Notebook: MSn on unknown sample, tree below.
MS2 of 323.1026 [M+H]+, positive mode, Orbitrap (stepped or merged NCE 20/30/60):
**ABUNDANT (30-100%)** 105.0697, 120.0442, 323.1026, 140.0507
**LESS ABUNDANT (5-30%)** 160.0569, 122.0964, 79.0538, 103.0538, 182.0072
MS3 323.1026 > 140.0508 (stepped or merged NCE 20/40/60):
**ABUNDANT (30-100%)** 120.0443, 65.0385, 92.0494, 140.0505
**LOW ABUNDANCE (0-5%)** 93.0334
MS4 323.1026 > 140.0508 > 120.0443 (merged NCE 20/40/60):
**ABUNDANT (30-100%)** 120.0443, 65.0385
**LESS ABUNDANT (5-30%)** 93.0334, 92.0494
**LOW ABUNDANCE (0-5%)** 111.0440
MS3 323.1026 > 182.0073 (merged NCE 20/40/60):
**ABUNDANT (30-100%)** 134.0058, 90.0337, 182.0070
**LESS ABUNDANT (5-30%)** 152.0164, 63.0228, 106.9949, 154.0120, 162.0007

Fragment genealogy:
C16H17F2N2OS+ -(C9H10FNS)-> C7H7FNO+ -(FH)-> C7H6NO+
C16H17F2N2OS+ -(C8H12FN)-> C8H5FNOS+
Molecular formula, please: C16H16F2N2OS. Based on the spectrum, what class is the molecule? Benzene and substituted derivatives / N-phenylthioureas. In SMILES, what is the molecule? FC(F)Oc1ccccc1NC(=S)NCCc1ccccc1.
